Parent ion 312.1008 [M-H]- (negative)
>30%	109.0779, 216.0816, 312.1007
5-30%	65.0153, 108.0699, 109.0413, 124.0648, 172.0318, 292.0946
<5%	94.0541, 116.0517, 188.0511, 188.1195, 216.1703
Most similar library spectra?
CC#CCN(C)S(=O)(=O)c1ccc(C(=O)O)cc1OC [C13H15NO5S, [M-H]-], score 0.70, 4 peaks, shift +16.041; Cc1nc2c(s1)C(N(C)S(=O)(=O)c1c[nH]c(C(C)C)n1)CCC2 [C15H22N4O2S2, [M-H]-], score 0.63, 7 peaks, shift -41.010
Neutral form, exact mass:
313.1072
Formula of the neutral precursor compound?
C11H18F3N3O2S
Which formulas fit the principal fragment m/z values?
292.0946 C11H16F2N3O2S-; 216.0816 C8H14N3O2S-
Which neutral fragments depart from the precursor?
FH (hydrogen fluoride) to 292.0946
Equivalents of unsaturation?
3
Which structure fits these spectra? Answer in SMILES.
C(C)(C)c1nc(S(=O)(=O)N(CC)CCC(F)(F)F)c[nH]1
Instrument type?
Bruker timsTOF Pro 2
Energy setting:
20/40/60 eV combined
CCS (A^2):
163.0
